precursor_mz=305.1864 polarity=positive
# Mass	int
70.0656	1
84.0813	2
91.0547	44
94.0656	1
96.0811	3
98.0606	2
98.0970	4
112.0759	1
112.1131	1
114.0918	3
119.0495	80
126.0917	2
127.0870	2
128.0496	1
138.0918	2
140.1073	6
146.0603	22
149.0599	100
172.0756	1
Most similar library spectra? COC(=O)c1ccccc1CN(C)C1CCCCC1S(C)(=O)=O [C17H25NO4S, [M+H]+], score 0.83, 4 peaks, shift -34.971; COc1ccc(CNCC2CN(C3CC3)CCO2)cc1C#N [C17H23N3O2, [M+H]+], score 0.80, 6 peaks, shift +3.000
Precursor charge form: [M+H]+
What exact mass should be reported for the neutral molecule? 304.1787
Formula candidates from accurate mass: C17H24N2O3 (+1.4 ppm), C14H25FN2O4 (-2.3 ppm), C16H29ClO3 (-4.6 ppm), C12H24F4N2O2 (+5.7 ppm), C10H21FN8O2 (+6.5 ppm); 15 CHNOPSFCl formulas within 10 ppm
Which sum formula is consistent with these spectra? C17H24N2O3
Compound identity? N-[(4-cyclopropylmorpholin-2-yl)methyl]-2-(methoxymethyl)benzamide
What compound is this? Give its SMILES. COCc1ccccc1C(=O)NCC1CN(C2CC2)CCO1
MS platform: Bruker timsTOF Pro 2
Collision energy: 40 eV
Collision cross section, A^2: 172.3
